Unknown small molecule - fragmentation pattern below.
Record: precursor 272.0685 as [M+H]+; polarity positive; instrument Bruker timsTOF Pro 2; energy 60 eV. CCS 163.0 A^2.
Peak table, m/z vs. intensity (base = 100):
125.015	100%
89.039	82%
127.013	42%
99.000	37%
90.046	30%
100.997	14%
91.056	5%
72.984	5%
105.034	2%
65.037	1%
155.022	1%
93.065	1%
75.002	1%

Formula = C12H14ClNO4
Smiles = Cc1c(Cl)cccc1OCC(=O)NC(C)C(=O)O
